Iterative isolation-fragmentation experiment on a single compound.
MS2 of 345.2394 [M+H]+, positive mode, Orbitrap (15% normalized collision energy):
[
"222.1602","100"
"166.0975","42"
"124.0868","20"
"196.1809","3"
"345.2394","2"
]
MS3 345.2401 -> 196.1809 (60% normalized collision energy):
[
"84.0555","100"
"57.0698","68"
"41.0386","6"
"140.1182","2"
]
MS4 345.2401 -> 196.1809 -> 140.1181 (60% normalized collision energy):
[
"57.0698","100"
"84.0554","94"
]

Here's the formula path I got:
C18H29N6O+ -(C7H7N3O)-> C11H22N3+ -(C4H8)-> C7H14N3+
1. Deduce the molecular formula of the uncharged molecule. C18H28N6O
2. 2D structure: CC(C)(C)c1cc(NC(=O)NCc2ccnc(C)n2)n(C(C)(C)C)n1
